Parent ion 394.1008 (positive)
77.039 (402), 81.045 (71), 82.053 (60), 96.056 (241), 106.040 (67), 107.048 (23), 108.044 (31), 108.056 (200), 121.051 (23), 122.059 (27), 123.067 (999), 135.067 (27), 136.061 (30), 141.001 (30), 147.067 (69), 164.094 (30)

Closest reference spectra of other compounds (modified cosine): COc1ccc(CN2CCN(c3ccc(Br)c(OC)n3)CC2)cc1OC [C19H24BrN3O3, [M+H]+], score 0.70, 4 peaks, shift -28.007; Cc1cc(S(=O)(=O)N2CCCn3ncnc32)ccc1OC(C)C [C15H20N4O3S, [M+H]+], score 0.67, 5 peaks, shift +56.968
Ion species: [M+H]+
Identify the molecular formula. C16H19N5O3S2
Annotated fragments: 164.094 C7H10N5+, 147.067 C7H7N4+, 123.067 C5H7N4+, 82.053 C4H6N2+, 81.045 C4H5N2+, 77.039 C6H5+
Annotated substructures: sulfonamide, thioether, benzene ring, pyrazole
Structural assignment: CSCCC(NS(=O)(=O)c1ccccc1)c1nc(-c2ccn(C)n2)no1
What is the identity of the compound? N-{1-[3-(1-methyl-1H-pyrazol-3-yl)-1,2,4-oxadiazol-5-yl]-3-(methylsulfanyl)propyl}benzenesulfonamide
Instrument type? Bruker timsTOF Pro 2
Which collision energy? 60 eV
CCS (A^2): 189.3
